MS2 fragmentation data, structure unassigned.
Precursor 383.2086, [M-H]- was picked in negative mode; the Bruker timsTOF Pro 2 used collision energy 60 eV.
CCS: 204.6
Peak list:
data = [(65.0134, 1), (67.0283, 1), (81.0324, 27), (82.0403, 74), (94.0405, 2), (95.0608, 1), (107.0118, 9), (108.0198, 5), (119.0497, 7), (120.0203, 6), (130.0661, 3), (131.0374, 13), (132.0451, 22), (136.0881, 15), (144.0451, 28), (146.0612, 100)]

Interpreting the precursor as [M-H]- gives M = 383.2086 + 1.0073, i.e. 384.2159 Da.
Entry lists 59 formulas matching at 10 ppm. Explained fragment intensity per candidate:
C21H28N4O3 -0.7 ppm, 100%
C16H29ClN8O +1.5 ppm, 100%
C15H29N8O2P +2.0 ppm, 100%
C17H24N10O +6.3 ppm, 100%
Equally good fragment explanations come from C21H28N4O3 and C17H24N10O. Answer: C21H28N4O3, with -0.7 ppm error and RDBE 10.
Fragment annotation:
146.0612 C9H8NO-, loss of C12H19N3O2
144.0451 C9H6NO-, loss of C12H21N3O2
136.0881 C7H10N3-, loss of C14H17NO3
132.0451 C8H6NO-, loss of C13H21N3O2
131.0374 C6H3N4-, loss of C15H24O3
119.0497 C8H7O-, loss of C13H20N4O2
82.0403 C3H4N3-, loss of C18H23NO3
Which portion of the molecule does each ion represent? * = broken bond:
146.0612 *Oc1ccc2c(c1)CCN(*)C2
144.0451 *Oc1ccc2c(c1)CCN(*)C2
82.0403 *Nc1ccnn1*
Record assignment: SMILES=n1ccc(NC(=O)N2CCc3cc(OCCC)ccc3C2)n1CC1CCOC1; formula=C21H28N4O3
